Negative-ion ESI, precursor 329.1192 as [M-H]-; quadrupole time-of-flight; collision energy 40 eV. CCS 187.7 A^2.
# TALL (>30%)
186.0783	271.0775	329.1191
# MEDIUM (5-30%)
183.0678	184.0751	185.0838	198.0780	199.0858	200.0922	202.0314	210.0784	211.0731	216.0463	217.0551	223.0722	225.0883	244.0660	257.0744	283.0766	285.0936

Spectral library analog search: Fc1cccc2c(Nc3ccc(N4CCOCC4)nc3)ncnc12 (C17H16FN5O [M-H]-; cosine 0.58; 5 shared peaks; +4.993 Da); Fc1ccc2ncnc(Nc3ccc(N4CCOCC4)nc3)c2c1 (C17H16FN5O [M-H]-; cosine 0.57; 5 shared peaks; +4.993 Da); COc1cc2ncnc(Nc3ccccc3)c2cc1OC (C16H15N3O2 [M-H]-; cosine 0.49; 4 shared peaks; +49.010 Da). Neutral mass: 330.1263. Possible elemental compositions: C15H18N6OS (+0.6 ppm), C14H22N2O5S (+4.6 ppm), C11H24ClFN4O2S (-8.4 ppm); 62 CHNOPSFCl formulas within 10 ppm. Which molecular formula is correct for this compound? C15H18N6OS. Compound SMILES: Cc1cc(-c2csc(N3CCOCC3)n2)c(C)n1-c1ncn[nH]1. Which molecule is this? 4-{4-[2,5-dimethyl-1-(1H-1,2,4-triazol-5-yl)-1H-pyrrol-3-yl]-1,3-thiazol-2-yl}morpholine.
